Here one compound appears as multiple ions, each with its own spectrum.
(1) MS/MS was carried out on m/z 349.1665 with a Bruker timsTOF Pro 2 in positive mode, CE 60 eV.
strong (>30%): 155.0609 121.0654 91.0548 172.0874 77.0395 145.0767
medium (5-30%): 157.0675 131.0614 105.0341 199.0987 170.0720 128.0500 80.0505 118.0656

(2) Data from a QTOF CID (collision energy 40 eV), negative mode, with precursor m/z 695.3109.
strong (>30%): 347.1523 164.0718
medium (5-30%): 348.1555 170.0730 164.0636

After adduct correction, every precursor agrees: 348.1592 from 349.1665 as [M+H]+, 348.1591 from 695.3109 as [2M-H]-.
{"formula": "C20H20N4O2", "fragments": "from the [2M-H]- precursor, 347.1523 C20H19N4O2-; 170.0730 C10H8N3-; 164.0718 C9H10NO2-", "name": "(2R)-2-methoxy-2-phenyl-1-[4-(pyridin-3-yl)-3H,4H,5H,6H,7H-imidazo[4,5-c]pyridin-5-yl]ethan-1-one", "smiles": "COC(C(=O)N1CCc2nc[nH]c2C1c1cccnc1)c1ccccc1"}
